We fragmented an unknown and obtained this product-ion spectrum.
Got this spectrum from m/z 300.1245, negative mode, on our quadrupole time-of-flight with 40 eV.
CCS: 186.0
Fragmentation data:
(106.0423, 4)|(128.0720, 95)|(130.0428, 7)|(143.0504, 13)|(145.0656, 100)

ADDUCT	[M-H]-
NEUTRAL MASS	301.1314
PRECURSOR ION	C17H18NO4-
FRAGMENTS	145.0656 C10H9O-, 143.0504 C10H7O-, 130.0428 C9H6O-, 128.0720 C6H10NO2-
FORMULA	C17H19NO4
RDBE	9
GROUPS	carboxylic acid; amide; benzene ring; pyrrolidine; furan
SMILES	CC(C(=O)N1CCC(C)(C(=O)O)C1)c1cc2ccccc2o1
